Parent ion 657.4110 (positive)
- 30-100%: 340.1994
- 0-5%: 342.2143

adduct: [2M+Na]+
formula: C18H27N3O2
precursor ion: C36H54N6NaO4+
fragments: 340.1994 C18H27N3NaO2+
instrument: Bruker timsTOF Pro 2
collision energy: 40 eV
ccs: 261.9
